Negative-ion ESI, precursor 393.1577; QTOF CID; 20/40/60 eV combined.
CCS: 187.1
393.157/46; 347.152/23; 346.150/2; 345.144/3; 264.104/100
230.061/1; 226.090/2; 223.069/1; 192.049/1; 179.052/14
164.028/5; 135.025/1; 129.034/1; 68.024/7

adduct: [M+HCOO]-
neutral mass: 348.1598
candidate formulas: C17H21FN4O3 (-0.8 ppm), C11H27Cl2FN6O (-3.6 ppm), C15H26FN2O4P (-5.5 ppm), C15H20F4N4O (+6.2 ppm); 61 CHNOPSFCl formulas within 10 ppm
formula: C17H21FN4O3
precursor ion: C18H22FN4O5-
smiles: C1CC(O)(Cn2ccnn2)CN1C(=O)CCc1ccc(OC)c(F)c1
